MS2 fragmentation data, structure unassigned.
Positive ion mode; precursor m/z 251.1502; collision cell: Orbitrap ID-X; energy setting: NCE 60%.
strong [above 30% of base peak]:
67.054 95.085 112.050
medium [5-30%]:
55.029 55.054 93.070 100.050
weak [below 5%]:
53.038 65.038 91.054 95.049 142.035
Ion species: [M+H-H2O]+
Determine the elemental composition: C12H20N4O3
Which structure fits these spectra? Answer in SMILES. Cn1cnn(CC(=O)NCC2(O)CCCCC2)c1=O
